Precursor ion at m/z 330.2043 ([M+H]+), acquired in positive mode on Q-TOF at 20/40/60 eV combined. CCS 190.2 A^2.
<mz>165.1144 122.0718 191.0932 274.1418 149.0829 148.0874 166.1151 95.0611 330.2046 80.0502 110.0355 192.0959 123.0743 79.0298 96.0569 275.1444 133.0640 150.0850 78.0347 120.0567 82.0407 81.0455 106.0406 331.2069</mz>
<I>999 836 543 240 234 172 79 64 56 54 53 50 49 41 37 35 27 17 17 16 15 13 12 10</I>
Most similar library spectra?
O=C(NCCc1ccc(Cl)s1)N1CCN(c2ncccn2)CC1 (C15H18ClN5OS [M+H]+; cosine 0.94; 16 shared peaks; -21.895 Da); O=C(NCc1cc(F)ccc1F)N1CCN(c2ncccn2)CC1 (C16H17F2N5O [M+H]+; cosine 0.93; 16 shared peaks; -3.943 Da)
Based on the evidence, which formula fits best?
C16H23N7O
What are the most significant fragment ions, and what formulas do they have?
191.0932 C9H11N4O+; 165.1144 C8H13N4+; 122.0718 C6H8N3+
Any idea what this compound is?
N-(1-tert-butyl-1H-pyrazol-4-yl)-4-(pyrimidin-2-yl)piperazine-1-carboxamide
Any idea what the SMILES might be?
CC(C)(C)n1cc(NC(=O)N2CCN(c3ncccn3)CC2)cn1
